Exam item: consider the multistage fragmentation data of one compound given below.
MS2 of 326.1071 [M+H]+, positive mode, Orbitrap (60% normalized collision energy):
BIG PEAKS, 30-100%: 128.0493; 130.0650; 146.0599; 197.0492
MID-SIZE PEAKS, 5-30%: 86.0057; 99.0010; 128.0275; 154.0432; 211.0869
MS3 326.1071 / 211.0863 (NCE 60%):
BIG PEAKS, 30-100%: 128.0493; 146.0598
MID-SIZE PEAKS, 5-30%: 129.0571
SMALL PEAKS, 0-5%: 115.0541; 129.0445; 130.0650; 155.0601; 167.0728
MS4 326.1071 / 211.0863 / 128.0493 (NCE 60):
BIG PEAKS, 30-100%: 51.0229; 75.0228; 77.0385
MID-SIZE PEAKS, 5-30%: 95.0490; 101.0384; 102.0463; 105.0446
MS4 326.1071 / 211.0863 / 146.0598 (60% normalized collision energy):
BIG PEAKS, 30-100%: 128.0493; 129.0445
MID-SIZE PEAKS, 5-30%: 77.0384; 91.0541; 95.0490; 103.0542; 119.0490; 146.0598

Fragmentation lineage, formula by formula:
C16H16N5OS+, minus C3H5N3S gives C13H11N2O+, minus C4H5NO gives C9H6N+
Question: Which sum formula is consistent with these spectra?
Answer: C16H15N5OS
Question: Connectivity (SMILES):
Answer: Cc1nnc(N2CC(NC(=O)c3ccc4ccccc4n3)C2)s1
